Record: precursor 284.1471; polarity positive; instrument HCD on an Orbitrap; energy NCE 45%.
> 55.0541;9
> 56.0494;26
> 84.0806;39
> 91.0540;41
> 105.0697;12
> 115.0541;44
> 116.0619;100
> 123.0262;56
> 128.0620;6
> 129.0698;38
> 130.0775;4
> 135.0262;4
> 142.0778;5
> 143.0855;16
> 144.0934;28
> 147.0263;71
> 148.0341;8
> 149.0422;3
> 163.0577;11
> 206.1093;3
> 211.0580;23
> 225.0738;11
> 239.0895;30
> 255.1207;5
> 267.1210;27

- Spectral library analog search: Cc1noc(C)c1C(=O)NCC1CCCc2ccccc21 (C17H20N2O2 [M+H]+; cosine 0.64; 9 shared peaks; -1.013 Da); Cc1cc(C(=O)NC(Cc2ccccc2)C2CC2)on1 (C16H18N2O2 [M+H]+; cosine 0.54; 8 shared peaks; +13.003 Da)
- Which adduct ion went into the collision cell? [M+H]+
- If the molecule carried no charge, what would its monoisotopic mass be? 283.1395
- Formula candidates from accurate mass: C18H21NS (+1.2 ppm), C10H25N3O2S2 (+3.5 ppm), C8H22N5O4P (-3.9 ppm); 8 CHNOPSFCl formulas within 5 ppm
- Which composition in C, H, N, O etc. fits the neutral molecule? C18H21NS
- Annotated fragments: 239.0895 C16H15S+, 147.0263 C9H7S+, 129.0698 C10H9+, 123.0262 C7H7S+, 116.0619 C9H8+, 115.0541 C9H7+, 91.0540 C7H7+, 84.0806 C5H10N+
- Compound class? Piperidines / Phenylpiperidines
- Which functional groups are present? secondary amine, benzene ring, piperidine
- Can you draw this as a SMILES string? Cc1ccc(Sc2ccccc2C2CCNCC2)cc1
- Any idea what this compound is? Tedatioxetine
